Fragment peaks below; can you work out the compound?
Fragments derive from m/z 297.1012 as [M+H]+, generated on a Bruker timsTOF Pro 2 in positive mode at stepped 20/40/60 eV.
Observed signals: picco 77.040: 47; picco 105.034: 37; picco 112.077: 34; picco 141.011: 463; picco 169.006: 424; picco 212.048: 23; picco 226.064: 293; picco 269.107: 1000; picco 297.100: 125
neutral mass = 296.0928
fragments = 269.107 C13H18ClN2O2+; 226.064 C11H13ClNO2+; 169.006 C8H6ClO2+; 141.011 C7H6ClO+; 77.040 C6H5+
diagnostic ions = 105.034 = benzoyl, 77.040 = phenyl
formula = C14H17ClN2O3
rdbe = 7
groups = carboxylic acid; lactam; tertiary amine; benzene ring; piperazine; aryl chloride
smiles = CC1(C)C(=O)NCCN1Cc1ccc(C(=O)O)c(Cl)c1
name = 2-chloro-4-[(2,2-dimethyl-3-oxopiperazin-1-yl)methyl]benzoic acid
